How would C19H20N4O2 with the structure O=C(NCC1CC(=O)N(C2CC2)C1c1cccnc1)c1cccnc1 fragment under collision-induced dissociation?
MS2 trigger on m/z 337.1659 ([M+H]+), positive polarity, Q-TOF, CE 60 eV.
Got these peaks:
W, <5%	128.050
M, 5-30%	117.058,130.065,91.055,146.060
S, >30%	118.066,78.034,106.029
Ion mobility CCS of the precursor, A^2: 185.8
